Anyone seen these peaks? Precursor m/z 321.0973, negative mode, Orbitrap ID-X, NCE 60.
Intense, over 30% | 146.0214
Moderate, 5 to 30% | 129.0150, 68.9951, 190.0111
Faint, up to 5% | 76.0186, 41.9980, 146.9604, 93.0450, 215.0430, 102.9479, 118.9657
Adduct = [M-H]-
Formula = C15H13F3N4O
Fragments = 76.0186 C5H2N-, 68.9951 CF3-, 41.9980 CNO-
Smiles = O=C(NC1CN(c2ccccn2)C1)c1ccc(C(F)(F)F)nc1
